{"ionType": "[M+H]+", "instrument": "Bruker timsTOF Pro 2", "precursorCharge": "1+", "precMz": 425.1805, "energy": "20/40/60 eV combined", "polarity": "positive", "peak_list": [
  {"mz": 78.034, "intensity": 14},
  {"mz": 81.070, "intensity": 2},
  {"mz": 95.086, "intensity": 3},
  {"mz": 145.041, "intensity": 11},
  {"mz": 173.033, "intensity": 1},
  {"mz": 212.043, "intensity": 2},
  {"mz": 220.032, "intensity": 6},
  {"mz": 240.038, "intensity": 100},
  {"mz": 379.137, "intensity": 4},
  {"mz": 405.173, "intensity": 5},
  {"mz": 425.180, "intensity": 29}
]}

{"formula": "C20H23F3N4O3", "smiles": "CCOC(=O)CCC1CCCN(C(=O)c2cnn(-c3ccccn3)c2C(F)(F)F)C1"}
